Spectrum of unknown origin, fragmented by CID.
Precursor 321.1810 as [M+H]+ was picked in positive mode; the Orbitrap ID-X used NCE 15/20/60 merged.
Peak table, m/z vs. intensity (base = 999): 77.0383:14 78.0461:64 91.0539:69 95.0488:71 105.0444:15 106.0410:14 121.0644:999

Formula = C17H24N2O4
Smiles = COc1ccc(COCC(=O)N2CCCC2C(=O)N(C)C)cc1
